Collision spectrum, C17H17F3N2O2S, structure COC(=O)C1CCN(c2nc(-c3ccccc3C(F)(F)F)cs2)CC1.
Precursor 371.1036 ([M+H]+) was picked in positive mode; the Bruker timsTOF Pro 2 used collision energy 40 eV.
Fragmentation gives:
```
* 82.065[3%]
* 95.050[4%]
* 127.076[10%]
* 183.008[65%]
* 185.005[3%]
* 237.030[21%]
* 291.076[8%]
* 319.071[8%]
* 331.092[12%]
* 351.098[100%]
* 353.096[8%]
* 371.103[4%]
```
